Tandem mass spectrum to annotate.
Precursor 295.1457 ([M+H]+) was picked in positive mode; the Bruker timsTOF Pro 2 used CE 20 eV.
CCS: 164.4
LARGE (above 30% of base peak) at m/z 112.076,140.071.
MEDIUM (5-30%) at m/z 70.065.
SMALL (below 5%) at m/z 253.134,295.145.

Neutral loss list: C2H2O (ketene) to 253.134
Formula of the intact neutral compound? C15H19FN2O3
Which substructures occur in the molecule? amide, benzene ring, pyrrolidine, aryl fluoride
Assigned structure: CC(=O)N1CCCC1C(=O)NCCOc1cccc(F)c1
